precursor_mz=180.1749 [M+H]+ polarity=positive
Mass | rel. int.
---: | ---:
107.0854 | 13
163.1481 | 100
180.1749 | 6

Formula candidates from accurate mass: C12H21N (+1.2 ppm). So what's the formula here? C12H21N. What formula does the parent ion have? C12H22N+. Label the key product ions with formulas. 163.1481 C12H19+, 107.0854 C8H11+. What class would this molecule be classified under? Organic nitrogen compounds > Organonitrogen compounds > Amines. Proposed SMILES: CC12CC3CC(C)(C1)CC(N)(C3)C2. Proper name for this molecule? Memantine. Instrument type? Orbitrap ID-X. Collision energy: NCE 30%.
